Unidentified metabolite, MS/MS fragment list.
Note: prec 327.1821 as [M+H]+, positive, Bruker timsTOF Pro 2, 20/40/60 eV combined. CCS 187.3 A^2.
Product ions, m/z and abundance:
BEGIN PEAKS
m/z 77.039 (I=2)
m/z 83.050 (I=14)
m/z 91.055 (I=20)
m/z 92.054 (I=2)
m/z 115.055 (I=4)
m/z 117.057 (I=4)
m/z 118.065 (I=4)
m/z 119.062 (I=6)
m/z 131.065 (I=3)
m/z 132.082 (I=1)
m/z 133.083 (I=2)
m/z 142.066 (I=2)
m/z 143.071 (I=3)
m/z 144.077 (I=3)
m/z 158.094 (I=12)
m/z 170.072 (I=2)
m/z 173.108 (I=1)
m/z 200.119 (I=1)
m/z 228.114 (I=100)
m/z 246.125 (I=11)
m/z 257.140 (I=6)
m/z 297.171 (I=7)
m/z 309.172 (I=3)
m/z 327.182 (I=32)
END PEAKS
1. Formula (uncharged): C18H22N4O2
2. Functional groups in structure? amide; benzene ring
3. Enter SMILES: Cc1nc(C(=O)NC2C3COCC32)nn1-c1ccccc1C(C)C
